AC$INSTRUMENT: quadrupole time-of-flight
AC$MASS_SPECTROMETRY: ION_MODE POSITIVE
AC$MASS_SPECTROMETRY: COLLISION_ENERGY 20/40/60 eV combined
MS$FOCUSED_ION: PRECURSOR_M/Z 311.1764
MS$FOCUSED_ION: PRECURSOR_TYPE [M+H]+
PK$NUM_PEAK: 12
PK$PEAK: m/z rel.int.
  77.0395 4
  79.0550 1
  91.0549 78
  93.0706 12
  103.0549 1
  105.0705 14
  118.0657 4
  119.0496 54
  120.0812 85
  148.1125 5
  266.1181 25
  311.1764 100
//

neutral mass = 310.1681
precursor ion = C19H23N2O2+
fragments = 120.0812 C8H10N+; 119.0496 C8H7O+; 91.0549 C7H7+
diagnostic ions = 91.0549 = benzyl/tropylium; 77.0395 = phenyl
formula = C19H22N2O2
rdbe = 10
groups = amide; tertiary amine; benzene ring
smiles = CN(C)Cc1ccccc1CNC(=O)C1COc2ccccc21
name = N-({2-[(dimethylamino)methyl]phenyl}methyl)-2,3-dihydro-1-benzofuran-3-carboxamide
